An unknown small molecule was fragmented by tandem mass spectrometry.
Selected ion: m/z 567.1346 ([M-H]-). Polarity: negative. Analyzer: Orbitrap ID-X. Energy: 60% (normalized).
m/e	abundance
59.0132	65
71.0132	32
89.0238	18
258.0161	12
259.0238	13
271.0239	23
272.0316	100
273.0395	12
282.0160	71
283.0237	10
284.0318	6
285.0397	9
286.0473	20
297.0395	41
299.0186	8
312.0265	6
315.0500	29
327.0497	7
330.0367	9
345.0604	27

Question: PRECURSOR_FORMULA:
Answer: C25H27O15-
Question: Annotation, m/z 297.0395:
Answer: C16H9O6-
Question: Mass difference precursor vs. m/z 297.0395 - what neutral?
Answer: C9H18O9
Question: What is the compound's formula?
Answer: C25H28O15
Question: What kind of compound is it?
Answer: Benzopyrans
Question: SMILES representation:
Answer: c1(O)cc2oc3cc(O)c(C4OC(CO)C(O)C(O)C4OC4OCC(O)(CO)C4O)c(O)c3c(=O)c2cc1OC
Question: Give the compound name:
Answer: Polygalaxanthone XI
